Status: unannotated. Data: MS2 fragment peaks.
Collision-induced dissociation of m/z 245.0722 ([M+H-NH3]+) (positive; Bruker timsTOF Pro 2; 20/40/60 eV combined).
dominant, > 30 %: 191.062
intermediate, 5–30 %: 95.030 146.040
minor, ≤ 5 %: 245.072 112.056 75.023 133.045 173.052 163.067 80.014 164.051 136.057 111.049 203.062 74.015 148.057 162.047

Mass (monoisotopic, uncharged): 261.0914. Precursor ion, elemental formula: C13H10FN2O2+. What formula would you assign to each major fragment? 191.062 C10H8FN2O+; 95.030 C6H4F+. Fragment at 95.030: C6H4F+. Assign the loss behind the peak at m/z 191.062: C3H2O. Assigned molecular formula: C13H12FN3O2. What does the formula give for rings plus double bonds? 9. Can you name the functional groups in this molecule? amide, benzene ring, aryl fluoride. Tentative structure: n1(CCC(N)=O)nc(-c2ccc(F)cc2)ccc1=O. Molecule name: 3-[3-(4-fluorophenyl)-6-oxo-1,6-dihydropyridazin-1-yl]propanamide.
